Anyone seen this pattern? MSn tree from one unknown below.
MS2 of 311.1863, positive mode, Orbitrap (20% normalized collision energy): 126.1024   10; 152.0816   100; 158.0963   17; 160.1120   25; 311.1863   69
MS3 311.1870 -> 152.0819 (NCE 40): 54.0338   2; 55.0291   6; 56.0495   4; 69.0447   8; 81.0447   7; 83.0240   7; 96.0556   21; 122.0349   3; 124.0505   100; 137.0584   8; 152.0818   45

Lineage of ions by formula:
C18H23N4O+ -(C11H13N)-> C7H10N3O+
Question: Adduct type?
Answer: [M+H]+
Question: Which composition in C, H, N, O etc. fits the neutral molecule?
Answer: C18H22N4O
Question: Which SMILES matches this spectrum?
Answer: CCc1cc(NC(=O)C(C)c2cn(C)c3ccccc23)n(C)n1
Question: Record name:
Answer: N-(3-ethyl-1-methyl-1H-pyrazol-5-yl)-2-(1-methyl-1H-indol-3-yl)propanamide
